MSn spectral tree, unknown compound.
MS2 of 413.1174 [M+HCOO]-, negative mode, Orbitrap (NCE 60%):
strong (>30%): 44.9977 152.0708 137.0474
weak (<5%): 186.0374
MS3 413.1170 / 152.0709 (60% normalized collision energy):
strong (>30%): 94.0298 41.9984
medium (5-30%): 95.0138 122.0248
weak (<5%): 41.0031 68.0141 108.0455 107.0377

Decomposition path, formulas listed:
C21H21N2O5S-, minus C13H11NO3S gives C8H10NO2-
{"formula": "C20H20N2O3S", "smiles": "COc1cc(NC(=O)NCc2ccccc2-c2ccsc2)cc(OC)c1"}
